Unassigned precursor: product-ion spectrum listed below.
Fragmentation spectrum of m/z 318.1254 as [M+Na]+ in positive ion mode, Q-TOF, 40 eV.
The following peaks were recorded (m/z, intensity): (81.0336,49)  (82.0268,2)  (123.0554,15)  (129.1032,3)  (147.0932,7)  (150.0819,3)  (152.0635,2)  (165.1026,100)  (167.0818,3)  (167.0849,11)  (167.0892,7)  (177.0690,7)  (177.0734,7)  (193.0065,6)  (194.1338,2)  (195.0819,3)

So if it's [M+Na]+, the molecule itself is 318.1254 - 22.9892 = 295.1362 Da.
Mass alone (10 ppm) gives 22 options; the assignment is C14H21N3O2S, error +2.5 ppm, RDBE 6.
Peak-by-peak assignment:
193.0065 C8H5N2O2S+, loss of C6H16NNa
165.1026 C9H13N2O+, loss of C5H8NNaOS
147.0932 C9H11N2+, loss of C5H10NNaO2S
123.0554 C6H7N2O+, loss of C8H14NNaOS
81.0336 C5H5O+, loss of C9H16N3NaOS
It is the C14H21N3O2S compound drawn as COCc1csc(NC(=O)N2CCCC2C2CCC2)n1.
